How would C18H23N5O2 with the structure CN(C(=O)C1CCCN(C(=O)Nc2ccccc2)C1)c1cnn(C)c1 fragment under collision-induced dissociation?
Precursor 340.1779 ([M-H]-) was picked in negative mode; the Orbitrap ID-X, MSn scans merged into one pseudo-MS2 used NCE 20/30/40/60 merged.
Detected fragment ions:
# BIG PEAKS (above 30% of base peak)
92.0505 [C6H6N-]
# MID-SIZE PEAKS (5-30%)
41.9984 [CNO-], 110.0611 [C6H8NO-], 176.0467, 191.0701 [C9H9N3O2-], 204.0779 [C10H10N3O2-], 247.1200 [C12H15N4O2-]
# SMALL PEAKS (below 5%)
65.0396 [C5H5-], 80.0506 [C5H6N-], 161.0232, 340.1760
